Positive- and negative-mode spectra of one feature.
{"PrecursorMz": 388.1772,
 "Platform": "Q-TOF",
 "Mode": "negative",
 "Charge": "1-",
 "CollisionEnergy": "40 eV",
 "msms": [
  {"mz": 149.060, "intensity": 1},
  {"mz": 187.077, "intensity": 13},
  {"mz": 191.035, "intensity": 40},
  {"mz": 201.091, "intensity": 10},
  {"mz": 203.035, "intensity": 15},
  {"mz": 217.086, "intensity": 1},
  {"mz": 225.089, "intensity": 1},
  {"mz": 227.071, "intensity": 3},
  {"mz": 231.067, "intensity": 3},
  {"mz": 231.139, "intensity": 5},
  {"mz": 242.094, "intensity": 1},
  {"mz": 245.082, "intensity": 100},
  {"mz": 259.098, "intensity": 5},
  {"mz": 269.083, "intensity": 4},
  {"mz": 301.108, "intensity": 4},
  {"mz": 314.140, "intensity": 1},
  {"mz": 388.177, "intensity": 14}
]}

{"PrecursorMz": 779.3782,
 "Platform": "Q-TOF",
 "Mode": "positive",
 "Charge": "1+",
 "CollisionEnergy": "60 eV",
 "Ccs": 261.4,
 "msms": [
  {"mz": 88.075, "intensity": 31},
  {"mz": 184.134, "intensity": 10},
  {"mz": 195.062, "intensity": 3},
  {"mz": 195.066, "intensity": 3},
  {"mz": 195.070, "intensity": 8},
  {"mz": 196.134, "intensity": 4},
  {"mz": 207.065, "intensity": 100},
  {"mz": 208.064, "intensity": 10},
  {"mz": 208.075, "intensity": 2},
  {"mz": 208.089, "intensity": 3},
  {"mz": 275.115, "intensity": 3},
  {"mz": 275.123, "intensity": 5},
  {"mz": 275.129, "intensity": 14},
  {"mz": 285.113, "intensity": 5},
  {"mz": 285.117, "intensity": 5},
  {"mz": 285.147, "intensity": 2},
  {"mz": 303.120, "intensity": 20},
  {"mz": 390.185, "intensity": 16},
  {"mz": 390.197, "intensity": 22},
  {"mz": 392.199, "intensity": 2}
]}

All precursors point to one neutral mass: 389.1845 from 388.1772 as [M-H]-; 389.1855 from 779.3782 as [2M+H]+.
{"formula": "C21H27NO6", "fragments": "from the [M-H]- precursor, 259.098 C15H15O4-; 245.082 C14H13O4-; 201.091 C13H13O2-; 191.035 C10H7O4-; 187.077 C12H11O2-", "smiles": "COc1c(C)c2c(c(O)c1CC=C(C)CCC(=O)N1CCOCC1)C(=O)OC2"}
